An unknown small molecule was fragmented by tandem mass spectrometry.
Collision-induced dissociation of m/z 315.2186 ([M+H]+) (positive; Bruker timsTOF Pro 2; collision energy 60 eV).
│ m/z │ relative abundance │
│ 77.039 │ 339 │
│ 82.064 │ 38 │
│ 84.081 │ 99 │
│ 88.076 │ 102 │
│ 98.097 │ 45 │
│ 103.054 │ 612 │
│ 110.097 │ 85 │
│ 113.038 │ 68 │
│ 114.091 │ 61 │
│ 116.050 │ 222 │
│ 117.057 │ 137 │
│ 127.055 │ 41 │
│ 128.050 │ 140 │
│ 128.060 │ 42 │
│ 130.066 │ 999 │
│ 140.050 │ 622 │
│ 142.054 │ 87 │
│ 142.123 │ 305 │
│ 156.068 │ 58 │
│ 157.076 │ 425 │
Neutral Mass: 314.2107
Precursor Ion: C18H27N4O+
Fragments: 157.076 C10H9N2+; 142.123 C8H16NO+; 142.054 C9H6N2+; 140.050 C10H6N+; 128.050 C9H6N+; 88.076 C4H10NO+; 84.081 C5H10N+; 77.039 C6H5+
Diagnostic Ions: 84.081 = tetrahydropyridinium (piperidine type); 77.039 = phenyl
Formula: C18H26N4O
Rdbe: 8
Groups: methoxy, secondary amine, tertiary amine, benzene ring, piperidine, pyrazole
Smiles: COCCN1CCC(NCc2c[nH]nc2-c2ccccc2)CC1
